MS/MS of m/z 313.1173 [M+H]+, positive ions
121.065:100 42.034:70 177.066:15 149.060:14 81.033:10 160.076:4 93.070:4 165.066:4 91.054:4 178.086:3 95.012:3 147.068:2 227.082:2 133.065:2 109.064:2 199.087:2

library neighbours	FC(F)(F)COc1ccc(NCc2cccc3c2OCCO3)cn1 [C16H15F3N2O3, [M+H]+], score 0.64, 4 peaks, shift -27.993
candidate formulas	C17H19ClF2O (+2.5 ppm), C17H16N2O4 (-3.2 ppm), C9H18ClFN6O3 (-4.1 ppm); 27 CHNOPSFCl formulas within 5 ppm
formula	C17H16N2O4
fragments	177.066 C9H9N2O2+, 160.076 C10H10NO+, 149.060 C9H9O2+, 121.065 C8H9O+, 42.034 C2H4N+
groups	amide, benzene ring, furan
smiles	Cc1ccccc1OCC(=O)NCc1cc(-c2ccco2)on1
instrument	Orbitrap ID-X
collision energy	NCE 30%
